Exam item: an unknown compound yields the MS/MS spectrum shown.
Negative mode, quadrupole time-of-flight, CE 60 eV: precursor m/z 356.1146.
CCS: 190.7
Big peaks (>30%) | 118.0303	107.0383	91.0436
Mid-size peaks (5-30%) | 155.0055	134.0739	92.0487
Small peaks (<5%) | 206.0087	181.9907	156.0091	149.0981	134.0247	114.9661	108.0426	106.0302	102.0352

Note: [M-H]- assumed; M = 356.1146 + 1.0073 = 357.1219 Da.
How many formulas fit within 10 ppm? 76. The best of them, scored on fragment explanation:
C12H19N7O4S -0.1 ppm, 100%
C16H20FNO7 -1.4 ppm, 99%
C12H16F5N5O2 -1.5 ppm, 98%
C17H21F2NO3S +2.4 ppm, 100%
C12H17ClFN9O -2.8 ppm, 100%
Equal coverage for C17H21F2NO3S and C12H19N7O4S in the MS/MS; the formula we report is C17H21F2NO3S (+2.4 ppm, RDBE 7).
How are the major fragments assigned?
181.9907 C7H4NO3S-, loss of C10H16F2
134.0739 C9H10O-, loss of C8H10F2NO2S
118.0303 C7H4NO-, loss of C10H16F2O2S
Q: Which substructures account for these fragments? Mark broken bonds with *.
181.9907 *C(=O)Nc1ccc(S(*)(=O)=O)cc1
118.0303 *C(=O)Nc1ccc(*)cc1
Taken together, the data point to N-(4-difluoromethanesulfonylphenyl)-2,2-dimethyl-3-(2-methylprop-1-en-1-yl)cyclopropane-1-carboxamide (C17H21F2NO3S; CC(C)=CC1C(C(=O)Nc2ccc(S(=O)(=O)C(F)F)cc2)C1(C)C).
